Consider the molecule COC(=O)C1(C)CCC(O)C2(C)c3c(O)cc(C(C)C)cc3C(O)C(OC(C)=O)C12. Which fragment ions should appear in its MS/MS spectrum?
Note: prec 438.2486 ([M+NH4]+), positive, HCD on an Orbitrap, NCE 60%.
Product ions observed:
mz_values: [241.1225, 283.1697, 223.1121, 240.1149, 222.1043, 250.1355, 208.0887, 199.0756, 115.0753, 213.1277, 254.1303, 171.0807, 159.0806, 225.0914, 265.1589, 83.0491, 197.0963, 185.0964, 268.1458, 213.0912]
intensity_values: [100, 78, 45, 36, 33, 28, 24, 21, 19, 16, 15, 11, 11, 10, 10, 9, 9, 9, 8, 8]
ann: ["C16H17O2+", "C19H23O2+", "C16H15O+", "C16H16O2+", "C16H14O+", "C18H18O+", "C15H12O+", "C13H11O2+", "C6H11O2+", "C15H17O+", "C17H18O2+", "C12H11O+", "C11H11O+", "C15H13O2+", "C19H21O+", "C5H7O+", "C14H13O+", "C13H13O+", "C18H20O2+", "C14H13O2+"]
